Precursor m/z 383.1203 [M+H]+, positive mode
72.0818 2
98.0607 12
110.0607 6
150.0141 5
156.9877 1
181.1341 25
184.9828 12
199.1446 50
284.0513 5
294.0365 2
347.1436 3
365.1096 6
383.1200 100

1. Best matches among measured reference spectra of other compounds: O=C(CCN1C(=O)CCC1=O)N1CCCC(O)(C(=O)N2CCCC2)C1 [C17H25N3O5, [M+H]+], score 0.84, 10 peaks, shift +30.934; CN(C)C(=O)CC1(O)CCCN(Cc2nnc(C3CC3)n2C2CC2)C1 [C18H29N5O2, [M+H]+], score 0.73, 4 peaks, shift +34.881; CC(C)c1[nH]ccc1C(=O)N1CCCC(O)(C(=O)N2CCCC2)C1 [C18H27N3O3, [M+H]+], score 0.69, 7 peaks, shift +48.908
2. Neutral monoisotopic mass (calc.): 382.1118
3. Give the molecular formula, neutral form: C18H23ClN2O3S
4. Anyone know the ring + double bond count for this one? 8
5. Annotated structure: O=C(C1CC1c1ccc(Cl)s1)N1CCCC(O)(C(=O)N2CCCC2)C1
6. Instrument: Bruker timsTOF Pro 2
7. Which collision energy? 20 eV
8. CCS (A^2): 193.3
